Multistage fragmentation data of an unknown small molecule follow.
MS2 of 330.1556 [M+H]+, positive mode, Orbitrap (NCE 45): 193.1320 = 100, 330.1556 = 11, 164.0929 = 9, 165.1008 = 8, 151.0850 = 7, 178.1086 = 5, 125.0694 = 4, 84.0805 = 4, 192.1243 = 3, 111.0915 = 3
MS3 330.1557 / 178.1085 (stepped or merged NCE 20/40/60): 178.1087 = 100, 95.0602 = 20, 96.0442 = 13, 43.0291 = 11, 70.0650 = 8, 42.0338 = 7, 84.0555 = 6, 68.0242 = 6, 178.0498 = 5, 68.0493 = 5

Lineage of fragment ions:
C16H20N5O3+, minus C8H8O3 gives C8H12N5+
{"formula": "C16H19N5O3", "smiles": "Nc1nc(COc2ccc3c(c2)OCO3)nc(N2CCCCC2)n1"}
